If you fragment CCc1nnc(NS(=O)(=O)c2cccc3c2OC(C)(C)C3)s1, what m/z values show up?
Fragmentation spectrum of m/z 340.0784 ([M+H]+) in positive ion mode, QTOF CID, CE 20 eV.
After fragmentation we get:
{"peak_list": [[340.0799,1.00],[211.0428,0.67],[130.0442,0.19],[147.0814,0.07],[193.0326,0.04],[119.0862,0.03],[146.0734,0.02],[163.0764,0.02]]}
